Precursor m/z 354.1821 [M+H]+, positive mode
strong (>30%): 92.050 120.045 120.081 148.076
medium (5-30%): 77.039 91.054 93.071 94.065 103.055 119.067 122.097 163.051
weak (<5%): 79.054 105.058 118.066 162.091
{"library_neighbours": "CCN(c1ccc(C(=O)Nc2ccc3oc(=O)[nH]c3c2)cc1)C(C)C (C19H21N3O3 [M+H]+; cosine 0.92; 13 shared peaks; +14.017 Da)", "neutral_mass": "353.1739", "formula": "C20H23N3O3", "rdbe": "11", "smiles": "CCN(c1ccc(C(=O)Nc2ccc3c(c2)oc(=O)n3C)cc1)C(C)C", "name": "4-[ethyl(propan-2-yl)amino]-N-(3-methyl-2-oxo-2,3-dihydro-1,3-benzoxazol-6-yl)benzamide", "instrument": "Bruker timsTOF Pro 2", "collision_energy": "60 eV", "ccs": "196.7"}
